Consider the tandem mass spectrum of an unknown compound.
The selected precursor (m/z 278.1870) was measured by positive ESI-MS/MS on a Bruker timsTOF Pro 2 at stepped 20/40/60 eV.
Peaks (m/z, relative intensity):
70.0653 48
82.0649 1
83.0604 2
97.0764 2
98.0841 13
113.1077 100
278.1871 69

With [M+H]+ as the ion type, we get M = 278.1870 - 1.0073 = 277.1797.
Candidates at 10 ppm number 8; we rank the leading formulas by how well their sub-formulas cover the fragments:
C8H23N9S 0.0 ppm, 100%
C15H23N3O2 +2.5 ppm, 100%
C10H24ClN7 +5.6 ppm, 100%
Fragments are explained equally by C15H23N3O2 and C8H23N9S; identified formula C15H23N3O2 (+2.5 ppm, RDBE 6).
Observed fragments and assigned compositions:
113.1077 C6H13N2+, loss of C9H11NO2
98.0841 C5H10N2+, loss of C10H14NO2
70.0653 C4H8N+, loss of C11H16N2O2
Annotation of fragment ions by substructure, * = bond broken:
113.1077 *CN1CCN(C)CC1
98.0841 *N1CCN(C)CC1
We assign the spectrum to N-(4-ethoxyphenyl)-2-(4-methylpiperazin-1-yl)acetamide, formula C15H23N3O2, SMILES CCOc1ccc(NC(=O)CN2CCN(C)CC2)cc1.
